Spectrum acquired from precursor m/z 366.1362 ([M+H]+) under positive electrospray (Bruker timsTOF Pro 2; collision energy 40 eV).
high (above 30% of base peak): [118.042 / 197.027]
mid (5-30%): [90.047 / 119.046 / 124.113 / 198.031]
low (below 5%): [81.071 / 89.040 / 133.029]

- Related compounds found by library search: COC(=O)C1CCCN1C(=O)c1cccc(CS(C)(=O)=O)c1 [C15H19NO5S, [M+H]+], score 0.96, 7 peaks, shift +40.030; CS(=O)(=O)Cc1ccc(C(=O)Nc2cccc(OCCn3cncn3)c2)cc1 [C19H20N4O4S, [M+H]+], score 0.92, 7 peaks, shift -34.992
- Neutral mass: 365.1297
- Elemental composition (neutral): C18H23NO5S
- MS2 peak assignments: 197.027 C9H9O3S+, 124.113 C8H14N+, 118.042 C8H6O+, 90.047 C7H6+
- Rings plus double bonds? 8
- Translate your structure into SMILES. CS(=O)(=O)Cc1ccc(C(=O)N2C(C(=O)O)CC3CCCCC32)cc1
